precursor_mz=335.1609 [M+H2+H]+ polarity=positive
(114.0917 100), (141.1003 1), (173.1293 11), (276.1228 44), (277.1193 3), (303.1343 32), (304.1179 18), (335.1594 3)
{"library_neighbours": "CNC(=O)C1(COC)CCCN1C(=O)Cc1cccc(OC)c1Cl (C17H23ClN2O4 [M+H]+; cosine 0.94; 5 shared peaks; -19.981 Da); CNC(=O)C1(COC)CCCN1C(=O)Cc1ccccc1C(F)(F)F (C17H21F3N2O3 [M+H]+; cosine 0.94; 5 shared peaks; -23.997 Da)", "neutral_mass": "332.1372", "candidate_formulas": "C17H20N2O5 (+2.3 ppm), C14H27ClF2O2S (-2.6 ppm), C9H24N4O7S (+4.2 ppm), C20H22F2S (-9.2 ppm); 59 CHNOPSFCl formulas within 10 ppm", "formula": "C17H20N2O5", "precursor_ion": "C17H23N2O5+", "fragments": "304.1179 C16H18NO5+, 303.1343 C16H19N2O4+, 276.1228 C15H18NO4+, 114.0917 C6H12NO+", "neutral_losses": "CH5N (methylamine) to 304.1179", "groups": "carboxylic acid, amide, imide, benzene ring", "smiles": "CCC(CC)(CNC(=O)c1ccc2c(c1)C(=O)N(C)C2=O)C(=O)O", "instrument": "Bruker timsTOF Pro 2", "collision_energy": "20 eV", "ccs": "174.4"}
